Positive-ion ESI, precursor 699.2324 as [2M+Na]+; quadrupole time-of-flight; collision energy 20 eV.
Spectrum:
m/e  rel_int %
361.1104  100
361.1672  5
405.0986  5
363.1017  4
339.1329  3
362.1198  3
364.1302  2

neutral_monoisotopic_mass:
338.1201
Give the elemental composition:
C18H18N4OS
Top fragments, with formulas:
361.1104 C18H18N4NaOS+
